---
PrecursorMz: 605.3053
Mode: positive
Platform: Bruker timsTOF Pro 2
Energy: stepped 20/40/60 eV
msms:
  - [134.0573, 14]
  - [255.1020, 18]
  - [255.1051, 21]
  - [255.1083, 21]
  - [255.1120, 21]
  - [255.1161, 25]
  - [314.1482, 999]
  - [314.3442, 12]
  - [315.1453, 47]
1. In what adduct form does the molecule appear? [2M+Na]+
2. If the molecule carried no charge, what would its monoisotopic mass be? 291.1583
3. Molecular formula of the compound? C15H21N3O3
4. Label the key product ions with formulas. 314.1482 C15H21N3NaO3+
5. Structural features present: amide, alcohol, piperidine
6. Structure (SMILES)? NC(=O)CC1(O)CCCN(C(=O)c2cc[nH]c2C2CC2)C1
7. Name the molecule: 2-[1-(2-cyclopropyl-1H-pyrrole-3-carbonyl)-3-hydroxypiperidin-3-yl]acetamide
